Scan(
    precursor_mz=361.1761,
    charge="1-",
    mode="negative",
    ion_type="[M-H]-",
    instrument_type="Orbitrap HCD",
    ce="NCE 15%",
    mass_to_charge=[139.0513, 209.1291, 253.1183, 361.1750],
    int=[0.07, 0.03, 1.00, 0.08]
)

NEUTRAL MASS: 362.1842
FORMULA: C19H26N2O5
SMILES: CC(C)CC(NC(=O)C1CCCN1C(=O)OCc1ccccc1)C(=O)O
NAME: Prolylleucine
